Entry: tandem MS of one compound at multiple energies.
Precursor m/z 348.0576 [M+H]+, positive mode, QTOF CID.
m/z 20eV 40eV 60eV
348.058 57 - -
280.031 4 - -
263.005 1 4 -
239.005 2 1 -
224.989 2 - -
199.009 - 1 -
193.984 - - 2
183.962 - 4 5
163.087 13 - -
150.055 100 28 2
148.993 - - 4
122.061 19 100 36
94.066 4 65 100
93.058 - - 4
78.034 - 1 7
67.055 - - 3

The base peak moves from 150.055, C8H8NO2+, at the lowest energy to 94.066, C6H8N+, at the highest.
1. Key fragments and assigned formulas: 163.087 C9H11N2O+; 150.055 C8H8NO2+; 122.061 C7H8NO+; 94.066 C6H8N+
2. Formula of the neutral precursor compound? C16H14ClN3O2S
3. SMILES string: Cc1nc(C2CC2)oc1C(=O)N(C)c1nc2cc(Cl)ccc2s1
